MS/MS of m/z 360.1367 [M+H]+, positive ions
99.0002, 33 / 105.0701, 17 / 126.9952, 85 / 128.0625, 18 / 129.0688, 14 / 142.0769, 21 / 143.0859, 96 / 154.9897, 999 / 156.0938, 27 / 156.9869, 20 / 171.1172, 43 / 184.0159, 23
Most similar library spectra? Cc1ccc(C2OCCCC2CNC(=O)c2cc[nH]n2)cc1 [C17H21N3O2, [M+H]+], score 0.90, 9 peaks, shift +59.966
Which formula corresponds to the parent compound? C20H22ClNO3
How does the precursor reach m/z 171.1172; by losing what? C7H8ClNO3
How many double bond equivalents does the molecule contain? 10
Output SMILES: C(c1cccc(C)c1)C1(O)CCN(C(=O)c2cc(O)ccc2Cl)CC1
Instrument: Bruker timsTOF Pro 2
CE: 40 eV
Collision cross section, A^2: 188.8
